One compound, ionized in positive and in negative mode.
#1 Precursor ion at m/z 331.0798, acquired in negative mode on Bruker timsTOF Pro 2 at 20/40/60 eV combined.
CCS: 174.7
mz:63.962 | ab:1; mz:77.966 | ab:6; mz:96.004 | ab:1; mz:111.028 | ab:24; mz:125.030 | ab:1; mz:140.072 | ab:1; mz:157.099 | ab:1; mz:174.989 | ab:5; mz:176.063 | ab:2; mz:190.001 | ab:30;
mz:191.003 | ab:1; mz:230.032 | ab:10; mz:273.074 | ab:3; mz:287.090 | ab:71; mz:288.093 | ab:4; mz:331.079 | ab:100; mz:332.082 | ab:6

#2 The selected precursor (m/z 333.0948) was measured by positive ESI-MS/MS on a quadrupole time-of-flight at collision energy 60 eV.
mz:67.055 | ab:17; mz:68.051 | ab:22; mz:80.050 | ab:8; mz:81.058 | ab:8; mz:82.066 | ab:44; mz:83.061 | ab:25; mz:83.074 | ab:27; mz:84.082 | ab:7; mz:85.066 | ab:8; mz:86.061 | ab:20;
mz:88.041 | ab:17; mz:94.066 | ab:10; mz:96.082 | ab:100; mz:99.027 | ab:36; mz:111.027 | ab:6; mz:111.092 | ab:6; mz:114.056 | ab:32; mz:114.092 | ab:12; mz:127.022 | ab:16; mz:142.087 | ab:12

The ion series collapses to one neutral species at 332.0871 from 331.0798 as [M-H]-, 332.0875 from 333.0948 as [M+H]+.
Give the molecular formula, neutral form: C13H20N2O4S2
For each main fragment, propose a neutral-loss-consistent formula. from the [M+H]+ precursor, 114.056 C5H8NO2+; 99.027 C5H7S+; 96.082 C6H10N+; 83.074 C5H9N+; 82.066 C5H8N+
Top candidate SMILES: Cc1cc(S(=O)(=O)NC2CCN(CC(=O)O)CC2)sc1C
Compound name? 2-[4-(4,5-dimethylthiophene-2-sulfonamido)piperidin-1-yl]acetic acid
